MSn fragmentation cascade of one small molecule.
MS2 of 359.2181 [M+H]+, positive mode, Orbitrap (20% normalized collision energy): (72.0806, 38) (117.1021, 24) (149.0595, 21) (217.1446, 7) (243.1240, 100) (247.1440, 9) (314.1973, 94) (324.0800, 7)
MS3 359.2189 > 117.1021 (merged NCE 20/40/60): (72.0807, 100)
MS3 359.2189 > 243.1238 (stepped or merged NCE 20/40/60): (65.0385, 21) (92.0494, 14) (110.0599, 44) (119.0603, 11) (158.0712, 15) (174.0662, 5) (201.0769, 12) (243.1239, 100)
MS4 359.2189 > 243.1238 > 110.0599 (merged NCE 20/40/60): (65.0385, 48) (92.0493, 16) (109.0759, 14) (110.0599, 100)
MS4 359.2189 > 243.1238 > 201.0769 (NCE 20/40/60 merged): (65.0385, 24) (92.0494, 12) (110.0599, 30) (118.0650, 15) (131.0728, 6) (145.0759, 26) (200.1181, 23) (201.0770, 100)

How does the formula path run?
C18H27N6O2+ -(C13H14N4O)-> C5H13N2O+
C18H27N6O2+ -(C5H12N2O)-> C13H15N4O+ -(C7H7N3)-> C6H8NO+
C18H27N6O2+ -(C5H12N2O)-> C13H15N4O+ -(C3H6)-> C10H9N4O+
formula: C18H26N6O2
smiles: CCCc1c(NC(=O)NC(CCC)C(N)=O)cnn1-c1cc(C)ccn1
